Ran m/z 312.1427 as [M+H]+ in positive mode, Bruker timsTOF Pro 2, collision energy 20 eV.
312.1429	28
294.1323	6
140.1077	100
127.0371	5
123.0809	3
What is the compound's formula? C13H20F3NO4
Calculated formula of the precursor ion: C13H21F3NO4+
Annotated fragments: 294.1323 C13H19F3NO3+; 140.1077 C8H14NO+; 127.0371 C4H6F3O+; 123.0809 C8H11O+
2D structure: CC(OCC(F)(F)F)C(=O)N1CCCCC1CCC(=O)O
